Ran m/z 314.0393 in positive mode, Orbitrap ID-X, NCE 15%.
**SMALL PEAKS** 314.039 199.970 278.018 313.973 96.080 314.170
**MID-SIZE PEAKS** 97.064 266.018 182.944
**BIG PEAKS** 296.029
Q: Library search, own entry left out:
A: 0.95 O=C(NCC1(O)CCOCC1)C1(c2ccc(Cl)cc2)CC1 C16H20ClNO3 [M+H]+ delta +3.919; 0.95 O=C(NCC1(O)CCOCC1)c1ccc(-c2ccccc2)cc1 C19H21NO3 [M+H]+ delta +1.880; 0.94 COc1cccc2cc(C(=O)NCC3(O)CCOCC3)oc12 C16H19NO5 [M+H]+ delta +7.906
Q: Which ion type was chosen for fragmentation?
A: [M+H]+
Q: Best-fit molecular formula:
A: C13H16BrNO3
Q: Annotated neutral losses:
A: H2O (water) to 296.029
Q: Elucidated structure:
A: O=C(NCC1(O)CCOCC1)c1cccc(Br)c1
